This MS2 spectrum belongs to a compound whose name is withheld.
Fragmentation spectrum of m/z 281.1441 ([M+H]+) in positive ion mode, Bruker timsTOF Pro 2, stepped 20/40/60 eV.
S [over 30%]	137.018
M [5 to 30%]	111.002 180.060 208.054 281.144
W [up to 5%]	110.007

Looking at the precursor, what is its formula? C13H21N4OS+. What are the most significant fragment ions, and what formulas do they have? 208.054 C9H10N3OS+, 180.060 C8H10N3S+, 137.018 C6H5N2S+. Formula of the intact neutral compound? C13H20N4OS. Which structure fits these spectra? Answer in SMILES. CN(CC(=O)NC(C)(C)C)Cc1cn2ccsc2n1.
